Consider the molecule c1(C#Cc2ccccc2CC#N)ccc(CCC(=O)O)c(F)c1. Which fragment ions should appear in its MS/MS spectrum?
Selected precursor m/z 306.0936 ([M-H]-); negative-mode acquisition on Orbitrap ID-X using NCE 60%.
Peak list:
LARGE (>30%) at m/z 164.0500 214.0654 [C16H8N-].
MEDIUM (5-30%) at m/z 41.0028 [C2HO-] 140.0500 [C10H6N-] 216.0808 [C16H10N-] 229.0888 [C17H11N-] 256.0755 258.0915 [C18H12NO-].
SMALL (<5%) at m/z 139.0548 [C11H7-] 203.0729 230.0960 [C17H12N-] 242.0600 244.0754 247.0793 [C17H10FN-] 259.0753 [C18H11O2-].
